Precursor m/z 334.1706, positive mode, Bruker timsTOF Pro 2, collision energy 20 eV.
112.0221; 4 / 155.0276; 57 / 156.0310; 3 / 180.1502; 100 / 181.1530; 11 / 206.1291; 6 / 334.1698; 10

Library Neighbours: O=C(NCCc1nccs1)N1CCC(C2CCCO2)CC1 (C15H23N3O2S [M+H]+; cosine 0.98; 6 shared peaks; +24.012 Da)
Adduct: [M+H]+
Candidate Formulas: C16H23N5OS (+3.0 ppm), C10H23ClF3N7 (-6.7 ppm), C16H20FN5O2 (+9.7 ppm); 33 CHNOPSFCl formulas within 10 ppm
Formula: C16H23N5OS
Fragments: 206.1291 C11H16N3O+, 180.1502 C10H18N3+, 155.0276 C6H7N2OS+, 112.0221 C5H6NS+
Groups: urea; piperidine; pyrazole; thiazole
Smiles: CCn1cc(C2CCN(C(=O)NCCc3cscn3)CC2)cn1
